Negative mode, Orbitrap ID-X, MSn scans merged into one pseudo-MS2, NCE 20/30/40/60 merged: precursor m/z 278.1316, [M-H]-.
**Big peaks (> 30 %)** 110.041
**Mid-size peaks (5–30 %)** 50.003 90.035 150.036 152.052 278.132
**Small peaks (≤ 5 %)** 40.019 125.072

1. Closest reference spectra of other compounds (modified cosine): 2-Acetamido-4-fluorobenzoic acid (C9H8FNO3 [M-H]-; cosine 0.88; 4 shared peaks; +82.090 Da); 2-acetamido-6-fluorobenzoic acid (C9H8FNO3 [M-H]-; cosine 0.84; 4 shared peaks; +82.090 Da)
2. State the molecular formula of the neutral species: C14H18FN3O2
3. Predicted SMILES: CCC1C(=O)NCCN1CC(=O)Nc1cccc(F)c1
4. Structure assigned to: 2-(2-ethyl-3-oxopiperazin-1-yl)-N-(3-fluorophenyl)acetamide
